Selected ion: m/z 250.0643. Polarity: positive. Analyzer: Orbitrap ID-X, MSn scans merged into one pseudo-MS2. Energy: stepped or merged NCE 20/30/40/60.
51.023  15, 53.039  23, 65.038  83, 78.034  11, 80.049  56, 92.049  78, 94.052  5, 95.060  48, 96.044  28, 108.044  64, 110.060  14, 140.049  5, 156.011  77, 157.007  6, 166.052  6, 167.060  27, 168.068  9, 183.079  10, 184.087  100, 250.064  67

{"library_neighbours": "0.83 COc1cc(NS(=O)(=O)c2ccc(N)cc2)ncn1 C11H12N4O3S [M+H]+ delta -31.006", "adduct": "[M+H]+", "candidate_formulas": "C11H11N3O2S (-0.7 ppm), C19H7N (-3.3 ppm), C8H9F2N3O4 (+3.7 ppm); 15 CHNOPSFCl formulas within 5 ppm", "formula": "C11H11N3O2S", "fragments": "156.011 C6H6NO2S+, 95.060 C5H7N2+, 92.049 C6H6N+, 80.049 C5H6N+, 78.034 C5H4N+", "smiles": "Nc1ccc(S(=O)(=O)Nc2ccccn2)cc1", "name": "sulfapyridine"}
